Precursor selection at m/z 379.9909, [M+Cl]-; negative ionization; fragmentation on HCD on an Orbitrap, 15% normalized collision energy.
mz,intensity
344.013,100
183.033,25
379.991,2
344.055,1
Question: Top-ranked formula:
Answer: C12H13Cl2N5OS
Question: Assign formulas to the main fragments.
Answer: 344.013 C12H12Cl2N5OS-
Question: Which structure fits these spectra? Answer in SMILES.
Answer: CCc1nnc(SCC(=O)Nc2cc(Cl)cc(Cl)c2)n1N
